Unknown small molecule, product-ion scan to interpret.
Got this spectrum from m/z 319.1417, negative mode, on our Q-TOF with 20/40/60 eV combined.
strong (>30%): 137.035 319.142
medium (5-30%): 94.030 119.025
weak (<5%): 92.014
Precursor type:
[M-H]-
List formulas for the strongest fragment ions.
137.035 C6H5N2O2-; 119.025 C6H3N2O-; 94.030 C5H4NO-
Which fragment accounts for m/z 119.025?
C6H3N2O-
Formula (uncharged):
C15H20N4O4
Which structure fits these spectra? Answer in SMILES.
CC(=O)N1CCN(C(=O)CCNC(=O)c2cccnc2O)CC1
Common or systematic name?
N-[3-(4-acetylpiperazin-1-yl)-3-oxopropyl]-2-hydroxypyridine-3-carboxamide
